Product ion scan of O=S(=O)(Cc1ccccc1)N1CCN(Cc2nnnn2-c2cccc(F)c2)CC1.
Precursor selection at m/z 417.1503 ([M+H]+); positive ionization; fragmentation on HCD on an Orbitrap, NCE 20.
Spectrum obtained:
+++ (30-100%): 253.1004 | ++ (5-30%): 91.0541 189.1385 | + (0-5%): 99.0915 70.0650
